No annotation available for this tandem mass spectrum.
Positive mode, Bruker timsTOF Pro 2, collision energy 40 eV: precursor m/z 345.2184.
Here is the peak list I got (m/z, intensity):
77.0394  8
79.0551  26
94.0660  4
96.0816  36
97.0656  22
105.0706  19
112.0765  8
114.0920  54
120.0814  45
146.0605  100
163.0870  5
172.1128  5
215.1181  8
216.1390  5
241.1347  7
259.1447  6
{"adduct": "[M+H]+", "neutral_mass": "344.2100", "precursor_ion": "C20H29N2O3+", "fragments": "146.0605 C9H8NO+; 120.0814 C8H10N+; 114.0920 C6H12NO+; 96.0816 C6H10N+; 79.0551 C6H7+", "diagnostic_ions": "77.0394 = phenyl", "formula": "C20H28N2O3", "rdbe": "8", "groups": "urea, benzene ring", "smiles": "O=C(NCc1cccc(COC2CCCC2)c1)NC1CC2CCC1O2"}
